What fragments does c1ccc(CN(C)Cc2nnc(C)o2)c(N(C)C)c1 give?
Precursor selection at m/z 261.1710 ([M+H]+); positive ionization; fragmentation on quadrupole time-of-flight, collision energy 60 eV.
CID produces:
strong (>30%): 118.066 91.055
medium (5-30%): 134.097
weak (<5%): 65.039 77.039 117.058 115.055
CCS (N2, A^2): 156.1
